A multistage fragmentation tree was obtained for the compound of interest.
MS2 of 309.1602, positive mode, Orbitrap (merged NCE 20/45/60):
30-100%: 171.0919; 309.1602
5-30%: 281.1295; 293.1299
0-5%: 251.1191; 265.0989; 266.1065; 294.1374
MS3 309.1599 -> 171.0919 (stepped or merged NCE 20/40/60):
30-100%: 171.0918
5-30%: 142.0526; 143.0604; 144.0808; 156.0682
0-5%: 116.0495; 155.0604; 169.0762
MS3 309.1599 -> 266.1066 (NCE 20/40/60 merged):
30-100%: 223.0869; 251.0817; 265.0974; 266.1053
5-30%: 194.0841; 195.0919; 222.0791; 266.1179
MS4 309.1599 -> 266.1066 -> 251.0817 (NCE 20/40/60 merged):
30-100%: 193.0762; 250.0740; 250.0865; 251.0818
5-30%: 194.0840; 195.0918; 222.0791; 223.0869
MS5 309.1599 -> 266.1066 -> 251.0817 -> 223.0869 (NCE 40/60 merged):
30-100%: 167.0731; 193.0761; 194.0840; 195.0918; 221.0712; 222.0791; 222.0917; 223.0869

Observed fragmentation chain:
C19H21N2O2+ -(C8H10O2)-> C11H11N2+
C19H21N2O2+ -(C3H7)-> C16H14N2O2+ -(CH3)-> C15H11N2O2+ -(CO)-> C14H11N2O+
Adduct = [M+H]+
Formula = C19H20N2O2
Class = Benzenoids > Benzene and substituted derivatives > Methoxybenzenes
Name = Gts-21
Smiles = COc1ccc(C=C2CCCN=C2c2cccnc2)c(OC)c1
